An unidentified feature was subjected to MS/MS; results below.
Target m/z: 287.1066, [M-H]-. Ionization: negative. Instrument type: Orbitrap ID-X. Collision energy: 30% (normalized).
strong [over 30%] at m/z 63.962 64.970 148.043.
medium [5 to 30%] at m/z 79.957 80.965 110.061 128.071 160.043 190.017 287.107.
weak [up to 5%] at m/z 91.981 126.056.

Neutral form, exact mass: 288.1144
Elemental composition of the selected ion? C12H19N2O4S-
Chemical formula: C12H20N2O4S
Please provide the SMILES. C=CCN(CC=C)S(=O)(=O)N1CCC(C(=O)O)CC1
